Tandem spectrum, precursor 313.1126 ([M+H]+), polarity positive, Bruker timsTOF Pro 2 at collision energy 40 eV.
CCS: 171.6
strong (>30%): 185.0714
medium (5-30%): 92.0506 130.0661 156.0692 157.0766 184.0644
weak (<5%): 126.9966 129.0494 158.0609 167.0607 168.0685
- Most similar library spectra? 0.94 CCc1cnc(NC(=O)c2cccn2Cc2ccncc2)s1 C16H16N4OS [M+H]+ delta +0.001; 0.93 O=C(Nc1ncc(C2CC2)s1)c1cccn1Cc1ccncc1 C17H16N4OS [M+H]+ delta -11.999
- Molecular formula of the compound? C16H16N4OS
- How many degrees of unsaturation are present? 11
- Best-matching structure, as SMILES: CCN(C(=O)c1cccn1Cc1ccncc1)c1nccs1
